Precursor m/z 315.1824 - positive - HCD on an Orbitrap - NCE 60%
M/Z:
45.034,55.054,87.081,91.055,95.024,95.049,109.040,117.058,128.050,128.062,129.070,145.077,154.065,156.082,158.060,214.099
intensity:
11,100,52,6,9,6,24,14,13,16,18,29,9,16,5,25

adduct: [M+H]+
neutral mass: 314.1743
candidate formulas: C12H25F3N4S (-0.3 ppm), C17H22N4O2 (+2.7 ppm), C16H27ClN2O2 (-3.1 ppm), C14H26ClF3N2 (+4.7 ppm); 14 CHNOPSFCl formulas within 5 ppm
formula: C17H22N4O2
groups: amide; methoxy; benzene ring
smiles: COCC(C)(C)C(=O)N1CCc2c(nnn2-c2ccccc2)C1
